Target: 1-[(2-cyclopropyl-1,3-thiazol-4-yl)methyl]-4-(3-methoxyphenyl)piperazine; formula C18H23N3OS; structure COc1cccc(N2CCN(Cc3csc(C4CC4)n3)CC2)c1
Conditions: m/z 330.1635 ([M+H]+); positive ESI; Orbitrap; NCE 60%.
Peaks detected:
STRONG (30-100%)	70.9946 / 138.0370 [C7H8NS+] / 150.0912 [C9H12NO+]
MEDIUM (5-30%)	44.9791 / 68.0491 [C4H6N+] / 133.0102 / 136.0755 [C8H10NO+] / 160.0212 [C9H6NS+] / 178.0318 / 188.0162
WEAK (0-5%)	56.0492 [C3H6N+] / 162.0914 [C10H12NO+]
